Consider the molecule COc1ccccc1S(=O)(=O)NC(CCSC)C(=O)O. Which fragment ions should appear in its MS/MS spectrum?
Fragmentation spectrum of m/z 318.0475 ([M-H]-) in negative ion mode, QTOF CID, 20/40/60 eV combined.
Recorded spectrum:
(171.013, 1000) (C7H7O3S-); (318.050, 740) (C12H16NO5S2-); (186.024, 314) (C7H8NO3S-); (270.045, 122) (C11H12NO5S-); (107.051, 106) (C7H7O-); (77.041, 105) (C6H5-); (107.039, 56); (77.966, 31) (NO2S-)
CCS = 169.4
